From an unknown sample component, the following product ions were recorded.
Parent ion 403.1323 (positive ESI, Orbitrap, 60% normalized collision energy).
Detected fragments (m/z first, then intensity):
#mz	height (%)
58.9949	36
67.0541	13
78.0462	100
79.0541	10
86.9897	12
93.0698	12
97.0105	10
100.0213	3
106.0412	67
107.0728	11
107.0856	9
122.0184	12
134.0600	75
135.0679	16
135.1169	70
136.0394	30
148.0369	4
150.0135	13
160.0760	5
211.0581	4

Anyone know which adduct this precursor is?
[M+H]+
Molecular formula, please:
C20H22N2O5S
Proposed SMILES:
CCOC(=O)C1CSC(Cc2ccc(OCc3ccc([N+](=O)[O-])cc3)cc2)N1
